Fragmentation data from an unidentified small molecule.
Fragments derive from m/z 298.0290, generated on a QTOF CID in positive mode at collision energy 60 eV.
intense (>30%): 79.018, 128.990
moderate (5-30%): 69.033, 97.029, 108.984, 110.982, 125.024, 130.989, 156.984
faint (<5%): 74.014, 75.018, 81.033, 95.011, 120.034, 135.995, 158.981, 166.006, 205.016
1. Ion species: [M+H]+
2. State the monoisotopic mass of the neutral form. 297.0204
3. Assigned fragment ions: 128.990 C6H3ClF+, 97.029 C5H5O2+, 79.018 C5H3O+
4. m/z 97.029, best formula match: C5H5O2+
5. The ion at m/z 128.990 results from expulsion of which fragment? C7H7NO4
6. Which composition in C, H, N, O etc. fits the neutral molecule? C13H9ClFNO4
7. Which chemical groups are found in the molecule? carboxylic acid, amide, benzene ring, furan, aryl fluoride, aryl chloride
8. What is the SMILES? O=C(O)c1ccc(CNC(=O)c2cccc(F)c2Cl)o1
